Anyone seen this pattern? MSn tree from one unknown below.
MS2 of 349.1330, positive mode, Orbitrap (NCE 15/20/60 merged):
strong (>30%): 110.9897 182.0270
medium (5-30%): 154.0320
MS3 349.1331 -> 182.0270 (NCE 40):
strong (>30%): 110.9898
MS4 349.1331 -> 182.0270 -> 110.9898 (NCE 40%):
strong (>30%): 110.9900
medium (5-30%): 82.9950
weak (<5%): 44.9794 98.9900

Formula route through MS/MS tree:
C16H21N4O3S+ -(C8H13N3O)-> C8H8NO2S+ -(C3H5NO)-> C5H3OS+
Adduct: [M+H]+
Formula: C16H20N4O3S
Smiles: Cc1noc(C2CCN(C(=O)CN(C)C(=O)c3cccs3)CC2)n1
